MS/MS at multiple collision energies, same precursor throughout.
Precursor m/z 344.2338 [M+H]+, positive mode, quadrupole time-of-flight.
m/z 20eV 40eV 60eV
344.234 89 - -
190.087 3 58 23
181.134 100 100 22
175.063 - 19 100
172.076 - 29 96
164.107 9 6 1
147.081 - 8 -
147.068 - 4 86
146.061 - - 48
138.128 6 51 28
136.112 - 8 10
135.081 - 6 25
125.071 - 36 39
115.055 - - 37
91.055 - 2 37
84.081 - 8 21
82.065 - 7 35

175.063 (C10H9NO2+) becomes the base peak at high energy, while 181.134 (C10H17N2O+) holds that role at low energy.
1. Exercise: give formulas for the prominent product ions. 190.087 C11H12NO2+; 181.134 C10H17N2O+; 175.063 C10H9NO2+; 172.076 C11H10NO+; 147.068 C9H9NO+; 146.061 C9H8NO+; 138.128 C9H16N+; 135.081 C9H11O+
2. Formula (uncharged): C20H29N3O2
3. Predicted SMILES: C=C(C)CN1CCC(NC(=O)N2CCc3ccc(OC)cc3C2)CC1
